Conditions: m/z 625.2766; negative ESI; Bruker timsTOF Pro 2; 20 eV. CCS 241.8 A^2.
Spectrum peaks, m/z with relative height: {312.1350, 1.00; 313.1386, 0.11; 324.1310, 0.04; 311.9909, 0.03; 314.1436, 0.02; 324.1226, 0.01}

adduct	[2M-H]-
formula	C17H19N3O3
